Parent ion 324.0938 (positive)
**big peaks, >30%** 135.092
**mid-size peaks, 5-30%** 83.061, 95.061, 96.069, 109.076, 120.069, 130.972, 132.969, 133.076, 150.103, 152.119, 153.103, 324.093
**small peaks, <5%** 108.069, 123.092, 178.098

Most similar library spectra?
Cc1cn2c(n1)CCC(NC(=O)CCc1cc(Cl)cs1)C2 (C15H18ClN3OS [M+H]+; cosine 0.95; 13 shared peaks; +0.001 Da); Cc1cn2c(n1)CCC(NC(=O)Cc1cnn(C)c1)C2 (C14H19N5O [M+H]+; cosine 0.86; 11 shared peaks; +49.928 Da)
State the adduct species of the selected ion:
[M+H]+
Monoisotopic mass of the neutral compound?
323.0859
Which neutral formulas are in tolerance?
C18H11F2N3O (-1.5 ppm), C15H18ClN3OS (+1.9 ppm), C10H10FN9O3 (-7.9 ppm); 68 CHNOPSFCl formulas within 10 ppm
Which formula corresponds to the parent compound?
C15H18ClN3OS
Top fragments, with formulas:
152.119 C8H14N3+, 150.103 C8H12N3+, 135.092 C8H11N2+, 133.076 C8H9N2+, 130.972 C5H4ClS+, 109.076 C6H9N2+, 96.069 C5H8N2+, 95.061 C5H7N2+
Putative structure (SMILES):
Cc1cn2c(n1)CCC(NC(=O)CCc1ccc(Cl)s1)C2
Instrument:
Bruker timsTOF Pro 2
Energy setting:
40 eV
CCS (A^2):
166.0
